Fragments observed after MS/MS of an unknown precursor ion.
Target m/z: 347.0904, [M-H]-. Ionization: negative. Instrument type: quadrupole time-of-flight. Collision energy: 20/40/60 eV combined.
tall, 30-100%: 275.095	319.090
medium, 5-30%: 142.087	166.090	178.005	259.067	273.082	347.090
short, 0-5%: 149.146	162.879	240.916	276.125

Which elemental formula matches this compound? C16H17ClN4O3
SMILES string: CC1CN(C(=O)c2cn(-c3cccc(Cl)c3)nn2)CCC1C(=O)O
